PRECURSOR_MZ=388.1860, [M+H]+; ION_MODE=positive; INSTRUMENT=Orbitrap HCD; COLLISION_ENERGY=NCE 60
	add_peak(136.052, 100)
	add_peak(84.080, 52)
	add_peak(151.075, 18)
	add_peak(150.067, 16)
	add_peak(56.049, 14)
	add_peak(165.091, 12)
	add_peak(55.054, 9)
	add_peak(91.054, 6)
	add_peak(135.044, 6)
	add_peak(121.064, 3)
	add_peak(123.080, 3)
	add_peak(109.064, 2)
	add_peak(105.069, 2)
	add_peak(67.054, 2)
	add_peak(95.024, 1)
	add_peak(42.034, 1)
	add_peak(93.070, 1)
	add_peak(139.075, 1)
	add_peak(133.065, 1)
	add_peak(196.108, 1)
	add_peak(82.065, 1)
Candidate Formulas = C20H25N3O5 (-1.8 ppm), C11H24F3N9OS (+2.7 ppm), C14H30ClN3O7 (+3.9 ppm); 38 CHNOPSFCl formulas within 5 ppm
Formula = C20H25N3O5
Precursor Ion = C20H26N3O5+
Fragments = 151.075 C9H11O2+; 84.080 C5H10N+; 56.049 C3H6N+
Diagnostic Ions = 91.054 = benzyl/tropylium, 84.080 = tetrahydropyridinium (piperidine type)
Rdbe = 10
Smiles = COc1cccc(CCC(=O)N2CCC(n3cc(C(=O)O)cn3)CC2)c1OC
